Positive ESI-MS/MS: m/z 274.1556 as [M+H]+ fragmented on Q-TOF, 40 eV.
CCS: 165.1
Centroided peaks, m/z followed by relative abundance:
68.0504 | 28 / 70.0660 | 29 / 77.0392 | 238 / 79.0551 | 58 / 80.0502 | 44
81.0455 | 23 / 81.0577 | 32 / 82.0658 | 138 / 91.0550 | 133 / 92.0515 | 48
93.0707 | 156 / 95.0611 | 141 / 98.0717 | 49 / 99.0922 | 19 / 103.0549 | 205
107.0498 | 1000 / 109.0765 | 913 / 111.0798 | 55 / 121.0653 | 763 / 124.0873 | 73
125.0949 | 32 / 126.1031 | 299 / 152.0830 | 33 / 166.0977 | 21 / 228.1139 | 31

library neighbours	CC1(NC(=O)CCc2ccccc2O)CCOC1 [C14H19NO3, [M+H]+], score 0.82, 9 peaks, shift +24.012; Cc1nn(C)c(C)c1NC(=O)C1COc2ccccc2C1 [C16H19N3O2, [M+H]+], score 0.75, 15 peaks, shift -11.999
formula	C15H19N3O2
diagnostic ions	91.0550 = benzyl/tropylium, 77.0392 = phenyl
smiles	CCc1c(NC(=O)CCc2cccc(O)c2)cnn1C
